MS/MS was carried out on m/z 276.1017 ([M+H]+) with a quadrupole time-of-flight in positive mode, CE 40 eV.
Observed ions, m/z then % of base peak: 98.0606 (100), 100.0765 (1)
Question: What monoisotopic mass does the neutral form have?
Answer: 275.0940
Question: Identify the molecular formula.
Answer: C10H17N3O4S
Question: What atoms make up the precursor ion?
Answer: C10H18N3O4S+
Question: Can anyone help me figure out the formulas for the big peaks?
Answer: 98.0606 C5H8NO+
Question: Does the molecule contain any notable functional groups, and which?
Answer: sulfonamide, morpholine
Question: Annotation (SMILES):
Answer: CCS(=O)(=O)N1CCOC(C)C1c1nc(C)no1
